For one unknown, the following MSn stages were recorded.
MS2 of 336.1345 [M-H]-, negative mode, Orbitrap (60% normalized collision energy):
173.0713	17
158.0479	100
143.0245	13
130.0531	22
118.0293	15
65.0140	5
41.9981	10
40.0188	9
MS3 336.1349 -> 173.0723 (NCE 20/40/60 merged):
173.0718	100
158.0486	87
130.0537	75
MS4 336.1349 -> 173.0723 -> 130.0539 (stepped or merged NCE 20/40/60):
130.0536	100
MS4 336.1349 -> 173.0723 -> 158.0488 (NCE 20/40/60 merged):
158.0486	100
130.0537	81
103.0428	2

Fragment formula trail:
C19H18N3O3- -(C9H9NO2)-> C10H9N2O- -(C2H3O)-> C8H6N2-
C19H18N3O3- -(C9H9NO2)-> C10H9N2O- -(CH3)-> C9H6N2O-
1. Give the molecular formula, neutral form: C19H19N3O3
2. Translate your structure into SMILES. COc1cccc(-c2cc(C(=O)Nc3cc(CO)ccc3C)[nH]n2)c1
